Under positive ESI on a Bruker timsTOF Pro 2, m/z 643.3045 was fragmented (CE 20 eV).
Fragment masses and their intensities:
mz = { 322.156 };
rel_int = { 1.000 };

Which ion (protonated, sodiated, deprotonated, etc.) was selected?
[2M+H]+
Which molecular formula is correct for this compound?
C19H19N3O2
Assign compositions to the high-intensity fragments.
322.156 C19H20N3O2+
